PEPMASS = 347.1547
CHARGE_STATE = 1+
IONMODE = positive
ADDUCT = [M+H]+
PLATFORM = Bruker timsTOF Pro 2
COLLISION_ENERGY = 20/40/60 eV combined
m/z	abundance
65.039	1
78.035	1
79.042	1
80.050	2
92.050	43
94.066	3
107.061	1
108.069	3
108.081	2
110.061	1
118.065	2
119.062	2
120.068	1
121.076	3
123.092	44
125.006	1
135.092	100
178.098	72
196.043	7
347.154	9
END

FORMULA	C17H22N4O2S
GROUPS	aniline nitrogen; urea; pyridine; morpholine; thiophene
SMILES	CN(C)c1ncccc1CNC(=O)N1CCOC(c2ccsc2)C1
